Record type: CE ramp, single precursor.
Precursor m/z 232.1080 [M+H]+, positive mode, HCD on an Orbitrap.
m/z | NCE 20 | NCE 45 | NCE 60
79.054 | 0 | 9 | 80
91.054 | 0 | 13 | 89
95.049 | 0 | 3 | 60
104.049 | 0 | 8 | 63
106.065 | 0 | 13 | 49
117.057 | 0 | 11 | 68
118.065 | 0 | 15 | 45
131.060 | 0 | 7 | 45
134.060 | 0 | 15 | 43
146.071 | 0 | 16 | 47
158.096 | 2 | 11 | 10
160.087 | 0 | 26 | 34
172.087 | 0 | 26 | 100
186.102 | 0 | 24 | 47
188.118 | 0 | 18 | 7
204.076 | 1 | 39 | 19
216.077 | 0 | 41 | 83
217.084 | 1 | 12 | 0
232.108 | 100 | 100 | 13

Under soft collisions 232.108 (C12H14N3O2+) leads; under hard collisions 172.087 (C10H10N3+) leads.
formula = C12H13N3O2
smiles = Cc1nn(C)c2nc(C3CC3)cc(C(=O)O)c12
